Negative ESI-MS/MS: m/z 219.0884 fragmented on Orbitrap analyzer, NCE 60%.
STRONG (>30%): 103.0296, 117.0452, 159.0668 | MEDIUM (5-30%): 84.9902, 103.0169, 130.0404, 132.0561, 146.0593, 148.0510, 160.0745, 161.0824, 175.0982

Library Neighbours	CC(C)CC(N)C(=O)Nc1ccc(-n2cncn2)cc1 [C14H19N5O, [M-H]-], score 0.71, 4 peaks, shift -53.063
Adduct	[M-H]-
Formula	C10H12N4O2
Smiles	CN(C)c1ncnc2c1cc(C(=O)O)n2C
